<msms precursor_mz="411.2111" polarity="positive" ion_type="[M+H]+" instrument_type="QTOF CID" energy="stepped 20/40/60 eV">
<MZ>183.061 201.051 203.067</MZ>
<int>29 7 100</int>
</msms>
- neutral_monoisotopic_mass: 410.2031
- Give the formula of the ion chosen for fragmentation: C22H25F2N6+
- Which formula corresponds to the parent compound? C22H24F2N6
- Proposed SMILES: Fc1ccc(C(c2ccc(F)cc2)N2CCN(Cc3nnnn3C3CC3)CC2)cc1
